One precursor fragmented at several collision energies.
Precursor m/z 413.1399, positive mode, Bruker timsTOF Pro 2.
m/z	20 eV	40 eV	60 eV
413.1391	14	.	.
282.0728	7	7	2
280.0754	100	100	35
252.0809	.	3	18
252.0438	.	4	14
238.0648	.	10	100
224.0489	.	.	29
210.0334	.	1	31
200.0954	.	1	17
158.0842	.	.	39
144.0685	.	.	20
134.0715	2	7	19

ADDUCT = [M+H]+
FORMULA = C19H20N6O3S
SMILES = c1c(S(N)(=O)=O)ccc2c1nc(CCC(=O)Nc1nc3ccccc3[nH]1)n2CC
